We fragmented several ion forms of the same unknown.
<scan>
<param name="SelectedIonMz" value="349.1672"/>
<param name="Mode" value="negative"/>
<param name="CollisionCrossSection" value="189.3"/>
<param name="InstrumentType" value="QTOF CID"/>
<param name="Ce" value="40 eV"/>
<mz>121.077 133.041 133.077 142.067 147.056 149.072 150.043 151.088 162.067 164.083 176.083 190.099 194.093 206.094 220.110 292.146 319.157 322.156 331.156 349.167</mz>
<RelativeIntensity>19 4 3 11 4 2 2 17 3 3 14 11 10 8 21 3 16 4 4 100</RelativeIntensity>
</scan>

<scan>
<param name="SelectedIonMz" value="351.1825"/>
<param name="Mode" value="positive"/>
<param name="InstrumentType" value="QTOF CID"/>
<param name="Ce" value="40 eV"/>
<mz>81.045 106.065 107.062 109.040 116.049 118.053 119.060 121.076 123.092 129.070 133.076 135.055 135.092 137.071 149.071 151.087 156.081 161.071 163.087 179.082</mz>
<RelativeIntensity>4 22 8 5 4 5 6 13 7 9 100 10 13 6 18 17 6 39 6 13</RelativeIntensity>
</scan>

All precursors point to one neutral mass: 350.1745 from 349.1672 as [M-H]-; 350.1752 from 351.1825 as [M+H]+.
FORMULA: C20H22N4O2
FRAGMENTS: from the [M+H]+ precursor, 161.071 C9H9N2O+; 151.087 C8H11N2O+; 149.071 C8H9N2O+; 133.076 C8H9N2+; 106.065 C7H8N+
SMILES: N#CC1CN(C(=O)c2c[nH]nc2C2CCOCC2)CC1c1ccccc1
